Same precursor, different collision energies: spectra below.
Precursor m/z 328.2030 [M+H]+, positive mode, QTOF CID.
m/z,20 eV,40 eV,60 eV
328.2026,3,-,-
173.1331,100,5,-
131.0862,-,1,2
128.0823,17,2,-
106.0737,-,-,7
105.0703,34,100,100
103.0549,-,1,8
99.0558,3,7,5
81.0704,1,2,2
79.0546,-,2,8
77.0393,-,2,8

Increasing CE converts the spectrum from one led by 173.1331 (C13H17+) to one led by 105.0703 (C8H9+).
Question: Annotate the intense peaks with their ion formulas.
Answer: 173.1331 C13H17+; 128.0823 C5H10N3O+; 105.0703 C8H9+
Question: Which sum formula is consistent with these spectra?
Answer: C19H25N3O2
Question: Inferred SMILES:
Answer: CCc1nnc(CNC(=O)C2(c3ccccc3C)CCCCC2)o1
Question: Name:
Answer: N-[(5-ethyl-1,3,4-oxadiazol-2-yl)methyl]-1-(2-methylphenyl)cyclohexane-1-carboxamide
